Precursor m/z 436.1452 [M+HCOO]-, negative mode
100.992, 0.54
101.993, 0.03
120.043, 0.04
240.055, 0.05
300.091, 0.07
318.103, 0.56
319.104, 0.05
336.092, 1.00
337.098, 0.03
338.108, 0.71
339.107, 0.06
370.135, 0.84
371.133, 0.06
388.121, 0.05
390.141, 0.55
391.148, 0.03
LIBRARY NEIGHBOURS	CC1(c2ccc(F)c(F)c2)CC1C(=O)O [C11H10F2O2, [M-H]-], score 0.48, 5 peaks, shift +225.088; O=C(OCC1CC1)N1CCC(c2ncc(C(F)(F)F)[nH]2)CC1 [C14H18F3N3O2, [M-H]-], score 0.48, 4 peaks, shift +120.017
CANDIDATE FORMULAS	C17H24ClF2N3O3 (-1.1 ppm), C19H28Cl2FNO2 (-2.9 ppm), C17H27Cl2F4N (+3.4 ppm), C13H25F4N5S2 (-4.5 ppm); 111 CHNOPSFCl formulas within 10 ppm
FORMULA	C17H24ClF2N3O3
FRAGMENTS	390.141 C17H23ClF2N3O3-; 338.108 C16H18ClFN3O2-; 336.092 C16H16ClFN3O2-
SMILES	COC1(C(=O)NC2CC(Cn3cc(Cl)cn3)CC2O)CCC(F)(F)CC1
INSTRUMENT	Bruker timsTOF Pro 2
COLLISION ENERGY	40 eV
CCS	199.2
